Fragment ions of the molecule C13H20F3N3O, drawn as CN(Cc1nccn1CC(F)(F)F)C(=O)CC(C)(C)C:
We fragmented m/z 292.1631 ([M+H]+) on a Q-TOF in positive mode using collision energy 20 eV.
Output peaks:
151.048 119 "C5H6F3N2+", 163.049 109 "C6H6F3N2+", 194.091 1000 "C7H11F3N3+", 292.164 298 "C13H21F3N3O+"
